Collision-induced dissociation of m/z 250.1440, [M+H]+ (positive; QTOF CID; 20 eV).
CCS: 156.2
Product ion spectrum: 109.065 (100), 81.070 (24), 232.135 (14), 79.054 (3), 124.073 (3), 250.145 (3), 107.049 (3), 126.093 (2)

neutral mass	249.1365
fragments	232.135 C14H18NO2+, 109.065 C7H9O+, 81.070 C6H9+, 79.054 C6H7+
formula	C14H19NO3
rdbe	6
smiles	O=C(O)C1CC1C1CC1NC(=O)C12CCCC1C2
